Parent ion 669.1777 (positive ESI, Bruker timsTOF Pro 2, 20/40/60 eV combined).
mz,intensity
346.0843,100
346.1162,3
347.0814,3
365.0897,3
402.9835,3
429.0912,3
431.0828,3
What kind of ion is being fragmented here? [2M+Na]+. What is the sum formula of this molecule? C14H17N3O4S.
